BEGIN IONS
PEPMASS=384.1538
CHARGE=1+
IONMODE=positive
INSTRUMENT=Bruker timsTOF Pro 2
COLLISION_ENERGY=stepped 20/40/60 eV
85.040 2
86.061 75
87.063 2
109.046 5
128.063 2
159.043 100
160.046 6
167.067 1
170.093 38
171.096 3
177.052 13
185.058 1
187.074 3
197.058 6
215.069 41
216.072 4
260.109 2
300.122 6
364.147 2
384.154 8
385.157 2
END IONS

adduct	[M+H]+
neutral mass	383.1457
precursor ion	C18H21F3N3O3+
fragments	300.122 C15H17F3NO2+, 215.069 C11H10F3O+, 197.058 C11H8F3+, 159.043 C8H6F3+, 86.061 C4H8NO+
formula	C18H20F3N3O3
rdbe	9
groups	amide, benzene ring, morpholine, trifluoromethyl
smiles	Cc1noc(C2COCCN2C(=O)CCCc2cccc(C(F)(F)F)c2)n1
